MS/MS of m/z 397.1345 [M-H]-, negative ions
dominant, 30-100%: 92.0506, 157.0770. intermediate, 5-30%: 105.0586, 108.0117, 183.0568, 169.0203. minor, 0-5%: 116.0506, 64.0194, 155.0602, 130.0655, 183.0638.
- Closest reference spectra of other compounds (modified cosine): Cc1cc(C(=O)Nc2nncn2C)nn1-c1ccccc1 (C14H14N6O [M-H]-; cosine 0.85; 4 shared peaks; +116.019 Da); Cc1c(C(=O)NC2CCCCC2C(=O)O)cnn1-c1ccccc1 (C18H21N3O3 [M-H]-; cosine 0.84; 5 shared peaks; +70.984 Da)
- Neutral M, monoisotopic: 398.1413
- Candidate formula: C20H22N4O3S
- Precursor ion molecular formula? C20H21N4O3S-
- Which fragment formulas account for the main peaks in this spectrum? 183.0568 C11H7N2O-, 157.0770 C10H9N2-, 116.0506 C8H6N-, 108.0117 C2H6NO2S-, 105.0586 C7H7N-
- Canonical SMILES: Cc1ccc(NC(=O)c2cnn(-c3ccccc3)c2C)cc1S(=O)(=O)N(C)C
- What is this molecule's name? N-[3-(dimethylsulfamoyl)-4-methylphenyl]-5-methyl-1-phenyl-1H-pyrazole-4-carboxamide
- Instrument: Bruker timsTOF Pro 2
- CE: 60 eV
- Collision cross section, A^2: 202.2
